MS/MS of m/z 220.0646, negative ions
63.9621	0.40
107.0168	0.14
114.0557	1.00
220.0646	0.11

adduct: [M-H]-
candidate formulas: C11H12ClN3 (-0.4 ppm), C8H15NO4S (-1.4 ppm), C9H16FNS2 (+4.8 ppm), C7H13FN3O2P (-4.8 ppm); 6 CHNOPSFCl formulas within 5 ppm
formula: C8H15NO4S
fragments: 114.0557 C5H8NO2-; 107.0168 C3H7O2S-; 63.9621 O2S-
smiles: CCCS(=O)(=O)N1CCCC1C(=O)O
name: 1-(propane-1-sulfonyl)pyrrolidine-2-carboxylic acid
instrument: Orbitrap ID-X, MSn scans merged into one pseudo-MS2
collision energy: NCE 20/30/40/60 merged
